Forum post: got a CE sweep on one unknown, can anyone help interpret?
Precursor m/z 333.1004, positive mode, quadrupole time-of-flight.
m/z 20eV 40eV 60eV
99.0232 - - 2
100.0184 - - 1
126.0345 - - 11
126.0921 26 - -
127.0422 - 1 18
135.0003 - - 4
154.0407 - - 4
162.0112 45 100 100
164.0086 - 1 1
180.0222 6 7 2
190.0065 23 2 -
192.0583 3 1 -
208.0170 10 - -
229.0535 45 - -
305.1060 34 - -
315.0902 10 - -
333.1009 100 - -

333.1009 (C17H18ClN2O3+) rules the low-energy spectrum, and 162.0112 (C9H5ClN+) rules the high-energy one.
State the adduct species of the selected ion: [M+H]+. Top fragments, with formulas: 315.0902 C17H16ClN2O2+, 305.1060 C16H18ClN2O2+, 229.0535 C13H10ClN2+, 190.0065 C10H5ClNO+, 162.0112 C9H5ClN+, 127.0422 C9H5N+, 126.0921 C7H12NO+, 126.0345 C9H4N+. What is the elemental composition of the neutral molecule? C17H17ClN2O3. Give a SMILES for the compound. CC(CN(C(=O)c1ccc2ccc(Cl)cc2n1)C1CC1)C(=O)O.
